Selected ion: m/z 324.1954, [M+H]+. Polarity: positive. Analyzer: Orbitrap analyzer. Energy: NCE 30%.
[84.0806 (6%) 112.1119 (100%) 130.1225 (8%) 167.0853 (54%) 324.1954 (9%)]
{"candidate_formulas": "C13H29N3O4S (+0.8 ppm), C21H25NO2 (-1.3 ppm), C16H26ClN5 (+1.4 ppm), C16H28F3NS (-4.1 ppm); 13 CHNOPSFCl formulas within 5 ppm", "formula": "C21H25NO2", "precursor_ion": "C21H26NO2+", "class": "Benzene and substituted derivatives / Diphenylmethanes", "smiles": "CCN1CCCC(OC(=O)C(c2ccccc2)c2ccccc2)C1", "name": "piperidolate"}
